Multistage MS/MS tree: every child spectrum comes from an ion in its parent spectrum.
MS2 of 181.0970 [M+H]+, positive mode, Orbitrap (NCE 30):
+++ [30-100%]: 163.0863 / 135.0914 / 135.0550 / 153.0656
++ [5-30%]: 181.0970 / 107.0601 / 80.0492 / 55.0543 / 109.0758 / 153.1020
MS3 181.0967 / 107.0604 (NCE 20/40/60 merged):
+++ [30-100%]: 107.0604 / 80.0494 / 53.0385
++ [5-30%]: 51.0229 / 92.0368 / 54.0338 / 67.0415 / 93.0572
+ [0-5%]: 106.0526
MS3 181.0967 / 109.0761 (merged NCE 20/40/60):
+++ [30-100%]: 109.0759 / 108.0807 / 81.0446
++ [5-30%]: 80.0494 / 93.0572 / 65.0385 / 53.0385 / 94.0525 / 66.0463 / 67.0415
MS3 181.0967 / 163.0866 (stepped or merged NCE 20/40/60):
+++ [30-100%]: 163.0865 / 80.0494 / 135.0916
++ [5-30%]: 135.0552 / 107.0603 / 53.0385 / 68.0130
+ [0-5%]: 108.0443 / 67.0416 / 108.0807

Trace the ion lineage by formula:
C9H13N2O2+, minus C3H6O2 gives C6H7N2+
C9H13N2O2+, minus C3H4O2 gives C6H9N2+
C9H13N2O2+, minus H2O gives C9H11N2O+
{"formula": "C9H12N2O2", "smiles": "n1c(C2CC2)c(C(=O)O)cn1CC"}
